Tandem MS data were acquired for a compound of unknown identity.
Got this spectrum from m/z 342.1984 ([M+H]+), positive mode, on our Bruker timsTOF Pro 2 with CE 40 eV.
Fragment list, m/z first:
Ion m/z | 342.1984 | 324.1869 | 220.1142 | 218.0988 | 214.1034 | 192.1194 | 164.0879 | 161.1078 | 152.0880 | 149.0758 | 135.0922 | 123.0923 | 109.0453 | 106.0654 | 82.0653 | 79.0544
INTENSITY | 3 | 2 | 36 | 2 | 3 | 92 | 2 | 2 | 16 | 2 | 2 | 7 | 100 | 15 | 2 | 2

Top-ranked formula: C20H24FN3O
Proposed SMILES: Cc1cccc(CNC(=O)C2CCCN(Cc3cccc(F)c3)C2)n1
